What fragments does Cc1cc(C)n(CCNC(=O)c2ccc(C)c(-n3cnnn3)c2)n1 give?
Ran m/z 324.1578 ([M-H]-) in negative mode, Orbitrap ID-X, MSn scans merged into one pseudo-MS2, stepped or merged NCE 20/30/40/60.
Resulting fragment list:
324.1568 27
296.1514 78
269.1401 2
200.0827 80
186.0670 11
174.0671 17
170.0723 18
156.0567 27
131.0614 67
130.0536 9
116.0380 2
115.0302 3
95.0613 100
65.0145 26
41.9983 2
